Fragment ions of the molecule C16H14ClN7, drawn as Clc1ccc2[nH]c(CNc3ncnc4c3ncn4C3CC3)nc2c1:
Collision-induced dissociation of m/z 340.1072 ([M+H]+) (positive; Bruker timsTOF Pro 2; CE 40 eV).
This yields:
136.0621; 0.068 <C5H6N5+>
138.0108; 0.061
165.0217; 1.000 <C8H6ClN2+>
176.0934; 0.628 <C8H10N5+>
188.0936; 0.068 <C9H10N5+>
Collision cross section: 182.6
